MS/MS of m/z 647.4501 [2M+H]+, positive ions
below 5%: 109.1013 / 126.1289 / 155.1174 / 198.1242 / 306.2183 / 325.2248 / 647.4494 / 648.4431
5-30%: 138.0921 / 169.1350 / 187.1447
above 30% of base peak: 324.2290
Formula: C17H29N3O3
Precursor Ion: C34H59N6O6+
Name: rac-1-[(3aR,7aS)-2-oxo-octahydro-1H-indol-3a-yl]-3-(2,2,5,5-tetramethyloxolan-3-yl)urea
Smiles: CC1(C)CC(NC(=O)NC23CCCCC2NC(=O)C3)C(C)(C)O1
Instrument: Bruker timsTOF Pro 2
Collision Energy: stepped 20/40/60 eV
Ccs: 256.6
